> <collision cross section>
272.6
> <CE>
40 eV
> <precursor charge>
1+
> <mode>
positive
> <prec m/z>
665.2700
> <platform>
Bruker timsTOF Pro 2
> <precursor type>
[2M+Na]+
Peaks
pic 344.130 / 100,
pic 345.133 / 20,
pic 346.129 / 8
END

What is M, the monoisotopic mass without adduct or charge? 321.1399. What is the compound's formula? C17H23NO3S.
